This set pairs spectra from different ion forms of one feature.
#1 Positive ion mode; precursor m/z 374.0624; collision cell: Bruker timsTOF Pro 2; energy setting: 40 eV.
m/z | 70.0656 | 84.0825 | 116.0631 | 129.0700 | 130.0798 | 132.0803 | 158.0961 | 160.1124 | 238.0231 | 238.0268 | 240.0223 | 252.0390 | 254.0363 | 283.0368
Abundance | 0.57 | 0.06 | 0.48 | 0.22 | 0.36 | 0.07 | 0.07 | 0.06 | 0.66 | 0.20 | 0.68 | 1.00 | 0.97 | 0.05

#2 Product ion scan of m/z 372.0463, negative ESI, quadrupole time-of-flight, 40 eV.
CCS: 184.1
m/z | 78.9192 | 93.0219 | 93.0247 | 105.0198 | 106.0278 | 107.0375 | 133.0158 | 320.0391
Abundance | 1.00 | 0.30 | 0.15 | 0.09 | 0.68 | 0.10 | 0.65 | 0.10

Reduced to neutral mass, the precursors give 373.0551 from 374.0624 as [M+H]+; 373.0536 from 372.0463 as [M-H]-.
Question: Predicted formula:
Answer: C16H16BrN5O
Question: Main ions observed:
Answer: from the [M+H]+ precursor, 252.0390 C12H15BrN+; 238.0231 C11H13BrN+; 130.0798 C10H10+; 116.0631 C9H8+; 70.0656 C4H8N+
Question: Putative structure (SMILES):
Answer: N#Cc1ncn(CC(=O)N2CCC(c3ccccc3Br)CC2)n1
Question: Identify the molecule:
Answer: 1-{2-[4-(2-bromophenyl)piperidin-1-yl]-2-oxoethyl}-1H-1,2,4-triazole-3-carbonitrile
